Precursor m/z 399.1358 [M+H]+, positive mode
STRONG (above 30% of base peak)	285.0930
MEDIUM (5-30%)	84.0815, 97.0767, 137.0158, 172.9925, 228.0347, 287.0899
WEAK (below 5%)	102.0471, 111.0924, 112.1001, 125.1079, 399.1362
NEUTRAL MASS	398.1276
FORMULA	C18H24Cl2N4O2
FRAGMENTS	285.0930 C14H19Cl2N2+, 228.0347 C11H12Cl2N+, 172.9925 C8H7Cl2+
RDBE	8
SMILES	COCc1noc(C(C)N2CCN(CCc3ccc(Cl)c(Cl)c3)CC2)n1
INSTRUMENT	Bruker timsTOF Pro 2
COLLISION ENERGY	stepped 20/40/60 eV
CCS	189.7
